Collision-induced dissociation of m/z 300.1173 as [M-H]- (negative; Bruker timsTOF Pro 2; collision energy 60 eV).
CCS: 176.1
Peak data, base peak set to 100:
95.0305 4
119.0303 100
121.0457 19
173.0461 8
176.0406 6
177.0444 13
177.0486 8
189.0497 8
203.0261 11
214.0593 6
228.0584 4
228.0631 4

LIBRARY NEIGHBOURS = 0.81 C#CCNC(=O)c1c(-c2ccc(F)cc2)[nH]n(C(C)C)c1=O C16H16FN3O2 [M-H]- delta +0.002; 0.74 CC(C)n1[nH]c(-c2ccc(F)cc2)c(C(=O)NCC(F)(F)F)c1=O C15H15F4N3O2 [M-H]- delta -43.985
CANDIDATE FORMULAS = C16H19N3OS (-1.0 ppm), C10H18F3N3O4 (-1.2 ppm), C12H22ClF2NO3 (-3.5 ppm), C11H14F3N7 (-5.7 ppm), C11H17ClFN7 (+9.2 ppm); 31 CHNOPSFCl formulas within 10 ppm
FORMULA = C16H19N3OS
PRECURSOR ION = C16H18N3OS-
SMILES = Cc1nnc(CC(=O)NCC2(c3ccccc3)CCC2)s1
